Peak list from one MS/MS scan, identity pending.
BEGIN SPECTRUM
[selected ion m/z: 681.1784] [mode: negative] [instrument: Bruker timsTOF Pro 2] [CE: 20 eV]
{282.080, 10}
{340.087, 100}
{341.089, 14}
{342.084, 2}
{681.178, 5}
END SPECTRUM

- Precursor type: [2M-H]-
- Monoisotopic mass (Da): 341.0933
- Formula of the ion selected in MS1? C30H37N2O12S2-
- Annotate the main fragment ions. 340.087 C15H18NO6S-; 282.080 C13H16NO4S-
- Fragment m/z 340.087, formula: C15H18NO6S-
- Deduce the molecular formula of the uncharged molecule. C15H19NO6S
- Determine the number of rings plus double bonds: 7
- Annotated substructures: carboxylic acid, sulfonamide, benzene ring
- Translate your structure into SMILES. CC1(C)OCC2CC21NS(=O)(=O)c1ccc(OCC(=O)O)cc1
